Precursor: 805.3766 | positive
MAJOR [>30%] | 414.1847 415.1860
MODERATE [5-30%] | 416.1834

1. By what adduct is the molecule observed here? [2M+Na]+
2. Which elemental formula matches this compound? C20H29N3O3S
3. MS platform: Bruker timsTOF Pro 2
4. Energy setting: 60 eV
5. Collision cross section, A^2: 280.1
